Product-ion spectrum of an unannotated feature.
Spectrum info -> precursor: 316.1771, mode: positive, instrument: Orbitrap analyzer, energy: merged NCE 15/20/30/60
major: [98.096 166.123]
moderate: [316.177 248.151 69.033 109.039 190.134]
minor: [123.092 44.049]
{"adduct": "[M+H]+", "formula": "C16H21N5O2", "smiles": "Cn1cc(-c2nc(C3CCCCCN3C(=O)C3CC3)no2)cn1"}
